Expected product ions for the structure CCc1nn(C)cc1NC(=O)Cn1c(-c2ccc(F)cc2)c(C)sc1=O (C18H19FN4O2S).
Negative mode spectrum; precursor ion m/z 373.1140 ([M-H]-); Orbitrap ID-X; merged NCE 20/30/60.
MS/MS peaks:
- Big peaks (above 30% of base peak): 373.114	222.039
- Mid-size peaks (5-30%): 295.135	208.023	207.088	188.051	160.056	41.998
- Small peaks (below 5%): 314.101	228.989	194.044
